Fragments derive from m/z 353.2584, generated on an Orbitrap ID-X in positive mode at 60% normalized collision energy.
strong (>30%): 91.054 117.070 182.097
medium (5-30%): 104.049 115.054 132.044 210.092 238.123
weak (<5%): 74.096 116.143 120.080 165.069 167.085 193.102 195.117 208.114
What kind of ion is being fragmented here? [M]+. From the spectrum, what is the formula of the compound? C23H33N2O+. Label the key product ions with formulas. 238.123 C16H16NO+; 210.092 C14H12NO+; 182.097 C13H12N+; 132.044 C8H6NO+; 120.080 C8H10N+; 116.143 C7H18N+; 104.049 C7H6N+. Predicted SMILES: c1ccc(C(CC[N+](C)(C(C)C)C(C)C)(C(N)=O)c2ccccc2)cc1. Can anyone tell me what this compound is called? isopropamide.
